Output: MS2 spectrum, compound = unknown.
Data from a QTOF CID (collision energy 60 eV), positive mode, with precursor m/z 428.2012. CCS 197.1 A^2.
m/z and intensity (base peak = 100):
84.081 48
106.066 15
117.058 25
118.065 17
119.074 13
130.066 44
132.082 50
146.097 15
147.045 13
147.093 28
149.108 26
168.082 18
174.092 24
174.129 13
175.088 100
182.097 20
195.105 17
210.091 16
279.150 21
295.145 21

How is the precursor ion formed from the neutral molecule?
[M+H]+
Monoisotopic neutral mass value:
427.1930
Ion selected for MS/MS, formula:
C23H30N3O3S+
Major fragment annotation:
175.088 C10H11N2O+, 147.093 C9H11N2+, 132.082 C9H10N+, 130.066 C9H8N+, 84.081 C5H10N+
Suggest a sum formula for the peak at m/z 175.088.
C10H11N2O+
Going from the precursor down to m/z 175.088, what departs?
C13H19NO2S
Identify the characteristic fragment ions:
84.081 = tetrahydropyridinium (piperidine type)
Which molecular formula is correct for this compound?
C23H29N3O3S
Double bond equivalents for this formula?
11
What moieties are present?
amide, sulfonamide, benzene ring, pyridine, piperidine, pyrrolidine
Report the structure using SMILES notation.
c1(C2CCCN2C(=O)CCc2ccc(S(=O)(=O)N3CCCCC3)cc2)cccnc1
